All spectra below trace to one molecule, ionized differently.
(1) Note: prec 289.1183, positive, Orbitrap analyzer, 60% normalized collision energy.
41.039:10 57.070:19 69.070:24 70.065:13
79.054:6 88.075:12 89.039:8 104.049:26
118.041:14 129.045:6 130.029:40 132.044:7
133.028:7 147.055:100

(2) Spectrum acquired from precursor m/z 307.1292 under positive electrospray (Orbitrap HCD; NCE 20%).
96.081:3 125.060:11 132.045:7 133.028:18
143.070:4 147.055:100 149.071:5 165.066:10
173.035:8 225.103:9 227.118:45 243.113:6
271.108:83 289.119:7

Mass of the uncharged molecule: 306.1216 from 289.1183 as [M+H-H2O]+, 306.1219 from 307.1292 as [M+H]+.
State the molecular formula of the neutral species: C15H18N2O5. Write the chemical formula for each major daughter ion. from the [M+H]+ precursor, 271.108 C15H15N2O3+, 227.118 C14H15N2O+, 147.055 C8H7N2O+, 133.028 C8H5O2+, 125.060 C7H9O2+. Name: IDE1. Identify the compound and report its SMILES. O=C(O)CCCCCC(=O)NN=Cc1ccccc1C(=O)O.
